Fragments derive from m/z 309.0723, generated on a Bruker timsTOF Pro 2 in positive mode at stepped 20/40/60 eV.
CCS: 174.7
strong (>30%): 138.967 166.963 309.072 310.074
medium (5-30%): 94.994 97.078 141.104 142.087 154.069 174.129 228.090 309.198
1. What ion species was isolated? [M+H-CH3OH]+
2. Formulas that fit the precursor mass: C15H20N2O3S2 (-0.9 ppm), C9H17ClN6O6 (+4.2 ppm), C8H20F3N4O3PS (-9.8 ppm); 97 CHNOPSFCl formulas within 10 ppm
3. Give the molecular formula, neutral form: C15H20N2O3S2
4. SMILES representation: COC(CN1CCN(C(=O)c2cc3sccc3s2)CC1)OC
